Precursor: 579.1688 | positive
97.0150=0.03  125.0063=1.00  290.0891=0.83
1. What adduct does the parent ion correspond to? [2M+H]+
2. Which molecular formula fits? C12H19NO3S2
3. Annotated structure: C(C)(CS(C)(=O)=O)N(CC)C(=O)c1cscc1C
4. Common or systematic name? N-ethyl-N-(1-methanesulfonylpropan-2-yl)-4-methylthiophene-3-carboxamide
5. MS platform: Bruker timsTOF Pro 2
6. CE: 40 eV
7. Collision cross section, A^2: 216.0
